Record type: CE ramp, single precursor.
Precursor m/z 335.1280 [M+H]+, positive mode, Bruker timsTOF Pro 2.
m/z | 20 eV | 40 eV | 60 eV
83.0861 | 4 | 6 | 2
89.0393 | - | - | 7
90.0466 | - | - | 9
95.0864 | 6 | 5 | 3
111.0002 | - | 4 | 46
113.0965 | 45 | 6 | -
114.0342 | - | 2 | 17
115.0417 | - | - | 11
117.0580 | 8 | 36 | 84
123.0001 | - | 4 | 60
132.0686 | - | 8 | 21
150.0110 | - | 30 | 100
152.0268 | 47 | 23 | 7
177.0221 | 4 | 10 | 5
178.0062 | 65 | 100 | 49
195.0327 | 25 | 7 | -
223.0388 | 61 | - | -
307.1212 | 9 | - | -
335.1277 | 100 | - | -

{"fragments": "223.0388 C9H8ClN4O+; 113.0965 C7H13O+; 111.0002 C6H4Cl+", "formula": "C16H19ClN4O2", "smiles": "CCCC1(NC(=O)c2cn(-c3ccccc3Cl)nn2)CCOC1"}
